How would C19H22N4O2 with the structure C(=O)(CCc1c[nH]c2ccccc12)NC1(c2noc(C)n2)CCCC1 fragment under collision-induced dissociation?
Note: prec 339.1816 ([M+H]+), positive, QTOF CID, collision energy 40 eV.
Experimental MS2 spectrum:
- Big peaks: 130.066
- Mid-size peaks: 84.081, 109.077, 151.087
